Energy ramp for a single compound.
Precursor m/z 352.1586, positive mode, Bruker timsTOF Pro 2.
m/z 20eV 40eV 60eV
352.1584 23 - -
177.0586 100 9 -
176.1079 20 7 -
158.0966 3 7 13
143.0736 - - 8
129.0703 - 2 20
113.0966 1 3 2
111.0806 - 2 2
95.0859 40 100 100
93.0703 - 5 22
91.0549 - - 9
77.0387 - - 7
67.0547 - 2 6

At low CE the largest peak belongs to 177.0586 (C7H13O3S+); by high CE, 95.0859 (C7H11+) is largest.
Q: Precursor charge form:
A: [M+H]+
Q: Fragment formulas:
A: 177.0586 C7H13O3S+; 176.1079 C11H14NO+; 158.0966 C11H12N+; 129.0703 C10H9+; 95.0859 C7H11+; 93.0703 C7H9+
Q: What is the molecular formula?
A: C18H25NO4S
Q: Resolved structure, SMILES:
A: O=S(=O)(CCC1CCCCO1)N1CCC2(C1)OCc1ccccc12
Q: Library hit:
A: 1'-[2-(oxan-2-yl)ethanesulfonyl]-3H-spiro[2-benzofuran-1,3'-pyrrolidine]
